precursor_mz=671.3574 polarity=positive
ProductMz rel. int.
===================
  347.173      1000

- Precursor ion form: [2M+Na]+
- Neutral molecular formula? C20H24N2O2
- Instrument: Bruker timsTOF Pro 2
- Which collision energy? 60 eV
- Collision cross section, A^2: 272.5
